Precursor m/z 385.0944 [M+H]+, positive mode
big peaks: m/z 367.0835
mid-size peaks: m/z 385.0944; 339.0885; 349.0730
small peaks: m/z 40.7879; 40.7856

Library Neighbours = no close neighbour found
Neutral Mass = 384.0870
Formula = C18H13FN4O5
Fragments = 367.0835 C18H12FN4O4+; 349.0730 C18H10FN4O3+; 339.0885 C17H12FN4O3+
Neutral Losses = H2O (water) to 367.0835, H4O2 (two waters) to 349.0730, CH2O2 (formic acid (or H2O + CO)) to 339.0885
Smiles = O=C(O)c1ccc(Nc2nc(Nc3ccc(O)c(C(=O)O)c3)ncc2F)cc1
Instrument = Orbitrap ID-X
Collision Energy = NCE 30%
